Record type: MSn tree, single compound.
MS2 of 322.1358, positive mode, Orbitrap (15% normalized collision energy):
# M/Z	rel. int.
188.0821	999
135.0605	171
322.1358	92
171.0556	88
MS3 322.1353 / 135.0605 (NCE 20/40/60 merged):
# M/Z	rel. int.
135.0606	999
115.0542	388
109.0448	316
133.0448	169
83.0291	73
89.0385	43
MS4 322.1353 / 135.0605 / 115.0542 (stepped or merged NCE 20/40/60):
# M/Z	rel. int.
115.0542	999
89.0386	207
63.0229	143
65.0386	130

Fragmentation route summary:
C19H17FN3O+, minus C10H9N3O gives C9H8F+, minus FH gives C9H7+
How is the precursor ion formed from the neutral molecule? [M+H]+. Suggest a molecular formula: C19H16FN3O. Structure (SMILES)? O=C(NC1CCc2ccc(F)cc21)c1cn[nH]c1-c1ccccc1.
